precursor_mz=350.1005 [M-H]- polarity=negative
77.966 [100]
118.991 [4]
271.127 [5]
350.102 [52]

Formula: C16H21N3O2S2
Product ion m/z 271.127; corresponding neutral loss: HNO2S
Any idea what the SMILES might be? NS(=O)(=O)c1cnc(N2CCCCC2CCc2ccccc2)s1
Which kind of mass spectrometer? Bruker timsTOF Pro 2
Collision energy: 40 eV
CCS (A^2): 189.9
